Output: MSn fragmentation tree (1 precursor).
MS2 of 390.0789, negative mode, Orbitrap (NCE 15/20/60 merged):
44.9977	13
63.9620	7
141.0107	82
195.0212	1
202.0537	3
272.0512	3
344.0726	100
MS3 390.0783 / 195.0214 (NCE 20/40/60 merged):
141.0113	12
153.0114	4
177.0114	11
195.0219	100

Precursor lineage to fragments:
C16H21ClNO6S-, minus C6H13NO4S gives C10H8ClO2-
Q: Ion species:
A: [M+HCOO]-
Q: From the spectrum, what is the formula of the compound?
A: C15H20ClNO4S
Q: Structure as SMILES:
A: c1cc(Cl)c(OC(C)C(=O)NC2CCS(=O)(=O)CC2)cc1C
